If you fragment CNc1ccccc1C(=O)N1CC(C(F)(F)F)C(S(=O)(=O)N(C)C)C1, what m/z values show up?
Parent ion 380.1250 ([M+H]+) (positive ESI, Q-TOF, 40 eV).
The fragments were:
{"moz": [77.0387, 79.0542, 91.0544, 106.0653, 116.0498, 134.0606], "y": [2, 2, 6, 9, 11, 100], "ann": ["C6H5+", "C6H7+", "C7H7+", "C7H8N+", "C8H6N+", "C8H8NO+"]}
